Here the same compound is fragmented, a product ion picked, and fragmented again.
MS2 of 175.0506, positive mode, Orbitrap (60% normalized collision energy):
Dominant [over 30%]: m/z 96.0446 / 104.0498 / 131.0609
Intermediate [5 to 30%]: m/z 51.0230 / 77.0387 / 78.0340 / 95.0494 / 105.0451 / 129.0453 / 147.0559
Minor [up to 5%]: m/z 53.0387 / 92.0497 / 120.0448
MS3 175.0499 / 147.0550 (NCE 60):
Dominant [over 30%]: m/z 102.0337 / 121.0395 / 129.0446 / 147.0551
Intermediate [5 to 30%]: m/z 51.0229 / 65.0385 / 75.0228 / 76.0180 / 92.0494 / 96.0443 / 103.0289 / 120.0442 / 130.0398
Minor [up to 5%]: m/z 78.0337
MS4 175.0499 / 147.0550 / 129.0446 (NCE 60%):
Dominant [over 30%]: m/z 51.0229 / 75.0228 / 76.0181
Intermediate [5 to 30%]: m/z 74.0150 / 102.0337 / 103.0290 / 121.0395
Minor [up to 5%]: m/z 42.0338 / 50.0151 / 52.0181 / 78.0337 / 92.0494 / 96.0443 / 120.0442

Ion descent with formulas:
C9H7N2O2+, minus CO gives C8H7N2O+, minus H2O gives C8H5N2+
Question: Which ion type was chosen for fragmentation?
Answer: [M+H]+
Question: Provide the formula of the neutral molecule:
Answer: C9H6N2O2
Question: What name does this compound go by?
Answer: 1,7-NAPHTHYRIDINE-2-CARBOXYLIC ACID
Question: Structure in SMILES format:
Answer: O=C(O)c1ccc2ccncc2n1
